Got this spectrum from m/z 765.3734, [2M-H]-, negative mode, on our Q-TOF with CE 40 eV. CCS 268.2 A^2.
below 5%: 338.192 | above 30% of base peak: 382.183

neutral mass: 383.1897
formula: C23H26FNO3
name: 2-({1-[2-(4-fluorophenyl)-2-methylpropanoyl]piperidin-4-yl}methyl)benzoic acid
smiles: CC(C)(C(=O)N1CCC(Cc2ccccc2C(=O)O)CC1)c1ccc(F)cc1
